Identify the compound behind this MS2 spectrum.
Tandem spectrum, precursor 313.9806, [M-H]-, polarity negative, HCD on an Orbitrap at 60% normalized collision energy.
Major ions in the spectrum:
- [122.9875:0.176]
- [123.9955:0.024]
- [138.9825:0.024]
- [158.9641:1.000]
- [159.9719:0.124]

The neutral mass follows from [M-H]- as 313.9806 + 1.0073 = 314.9879 Da.
formula_candidates=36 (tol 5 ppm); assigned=C13H11Cl2NO2S; error=-2.8 ppm; rdbe=8
Major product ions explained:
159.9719 C6H4Cl2N-, loss of C7H6O2S
158.9641 C6H3Cl2N-, loss of C7H7O2S
122.9875 C6H2ClN-, loss of C7H8ClO2S
Candidate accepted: O=S(=O)(Cc1ccccc1)Nc1ccc(Cl)cc1Cl, C13H11Cl2NO2S.
